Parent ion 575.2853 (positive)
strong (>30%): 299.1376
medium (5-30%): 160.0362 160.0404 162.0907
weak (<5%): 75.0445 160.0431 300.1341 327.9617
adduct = [2M+Na]+
formula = C15H20N2O3
fragments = 299.1376 C15H20N2NaO3+, 162.0907 C10H12NO+, 160.0362 C7H7NNaO2+
name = 3-[1-(6-methylpyridine-2-carbonyl)piperidin-2-yl]propanoic acid
smiles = C(CC(=O)O)C1CCCCN1C(=O)c1cccc(C)n1
instrument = Bruker timsTOF Pro 2
collision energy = 60 eV
ccs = 231.8
